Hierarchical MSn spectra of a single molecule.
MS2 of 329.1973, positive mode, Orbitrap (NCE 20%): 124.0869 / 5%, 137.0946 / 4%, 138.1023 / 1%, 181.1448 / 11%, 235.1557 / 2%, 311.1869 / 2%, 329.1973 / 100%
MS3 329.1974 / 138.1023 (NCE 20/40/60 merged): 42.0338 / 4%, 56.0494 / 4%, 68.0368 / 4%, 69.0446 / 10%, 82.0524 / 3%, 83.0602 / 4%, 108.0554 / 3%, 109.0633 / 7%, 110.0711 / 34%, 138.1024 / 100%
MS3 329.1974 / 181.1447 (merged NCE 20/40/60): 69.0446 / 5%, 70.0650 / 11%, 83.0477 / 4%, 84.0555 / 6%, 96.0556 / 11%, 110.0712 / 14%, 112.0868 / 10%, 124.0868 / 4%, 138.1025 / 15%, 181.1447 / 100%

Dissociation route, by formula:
C18H25N4O2+, minus C11H13NO2 gives C7H12N3+
C18H25N4O2+, minus C9H8O2 gives C9H17N4+
1. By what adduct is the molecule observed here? [M+H]+
2. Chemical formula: C18H24N4O2
3. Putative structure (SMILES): O=C(C(C)Oc1ccccc1)N1CCN(c2nccn2CC)CC1
